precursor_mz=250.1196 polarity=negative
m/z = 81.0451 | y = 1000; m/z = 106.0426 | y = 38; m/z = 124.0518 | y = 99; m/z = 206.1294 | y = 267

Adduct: [M-H]-
Candidate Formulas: C12H17N3O3 (-0.5 ppm), C7H18ClN7O (+2.9 ppm), C10H22NO4P (-7.0 ppm), C11H22ClNO3 (-7.7 ppm), C10H16F3N3O (+9.3 ppm); 8 CHNOPSFCl formulas within 10 ppm
Formula: C12H17N3O3
Precursor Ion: C12H16N3O3-
Groups: carboxylic acid, amide, piperidine, pyrazole
Smiles: Cc1c[nH]nc1C(=O)N1CCCCC1CC(=O)O
Instrument: Bruker timsTOF Pro 2
Collision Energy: 40 eV
Ccs: 168.7
